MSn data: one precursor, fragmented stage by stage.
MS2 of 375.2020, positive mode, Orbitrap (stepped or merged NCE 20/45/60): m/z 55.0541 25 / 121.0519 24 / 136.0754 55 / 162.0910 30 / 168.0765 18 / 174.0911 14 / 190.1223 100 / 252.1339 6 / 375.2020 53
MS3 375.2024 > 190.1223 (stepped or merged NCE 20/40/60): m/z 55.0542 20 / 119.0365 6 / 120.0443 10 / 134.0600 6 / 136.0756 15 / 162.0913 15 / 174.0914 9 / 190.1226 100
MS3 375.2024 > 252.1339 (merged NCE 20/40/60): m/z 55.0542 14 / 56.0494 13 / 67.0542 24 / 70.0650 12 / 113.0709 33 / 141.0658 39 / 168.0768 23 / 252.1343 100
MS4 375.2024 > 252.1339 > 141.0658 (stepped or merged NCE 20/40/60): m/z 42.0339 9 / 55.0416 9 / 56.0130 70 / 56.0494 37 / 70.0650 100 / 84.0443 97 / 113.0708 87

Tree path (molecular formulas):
C19H27N4O4+ -(C7H11N3O3)-> C12H16NO+
C19H27N4O4+ -(C7H9NO)-> C12H18N3O3+ -(C6H9NO)-> C6H9N2O2+
Adduct	[M+H]+
Formula	C19H26N4O4
Smiles	COc1ccccc1N1CCC(NC(=O)CN2C(=O)NC(C)(C)C2=O)CC1
